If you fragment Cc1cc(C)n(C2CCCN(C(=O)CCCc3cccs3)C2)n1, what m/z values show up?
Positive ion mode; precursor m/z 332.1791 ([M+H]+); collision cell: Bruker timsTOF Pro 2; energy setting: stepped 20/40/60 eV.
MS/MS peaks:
84.081 (100, C5H10N+), 91.054 (2), 97.011 (15, C5H5S+), 97.076 (2, C5H9N2+), 111.027 (3, C6H7S+), 125.042 (4, C7H9S+), 135.027 (4, C8H7S+), 153.037 (11, C8H9OS+), 180.150 (4, C10H18N3+), 236.111 (10, C13H18NOS+), 332.179 (80, C18H26N3OS+)
